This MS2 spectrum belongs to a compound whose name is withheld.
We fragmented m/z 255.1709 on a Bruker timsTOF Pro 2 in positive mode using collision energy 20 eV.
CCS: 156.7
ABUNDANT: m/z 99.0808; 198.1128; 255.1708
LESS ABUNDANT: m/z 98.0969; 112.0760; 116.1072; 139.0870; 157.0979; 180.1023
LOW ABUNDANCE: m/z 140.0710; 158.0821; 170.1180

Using [M+H]+, the arithmetic 255.1709 - 1.0073 gives 254.1636 Da for M.
Filtering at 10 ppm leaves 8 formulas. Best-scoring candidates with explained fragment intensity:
C13H22N2O3 +2.3 ppm, 99%
C11H24F2N2S +3.1 ppm, 36%
C7H23N6O2P +6.3 ppm, 45%
The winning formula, C13H22N2O3, shows a +2.3 ppm deviation and RDBE 4.
With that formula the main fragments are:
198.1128 C10H16NO3+, loss of C3H7N
180.1023 C10H14NO2+, loss of C3H9NO
157.0979 C7H13N2O2+, loss of C6H10O
139.0870 C7H11N2O+, loss of C6H12O2
112.0760 C6H10NO+, loss of C7H13NO2
99.0808 C6H11O+, loss of C7H12N2O2
98.0969 C6H12N+, loss of C7H11NO3
Fragment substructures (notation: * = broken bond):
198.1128 *C(=O)CC(*)C(=O)NC1(C)CCOC1C
180.1023 *CC(C*)C(=O)NC1(C)CCOC1C
157.0979 *NC(=O)C1CC(=O)N(CC)C1
112.0760 *C1CC(=O)N(CC)C1
Taken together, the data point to N-(2,3-dimethyloxolan-3-yl)-1-ethyl-5-oxopyrrolidine-3-carboxamide (C13H22N2O3; CCN1CC(C(=O)NC2(C)CCOC2C)CC1=O).
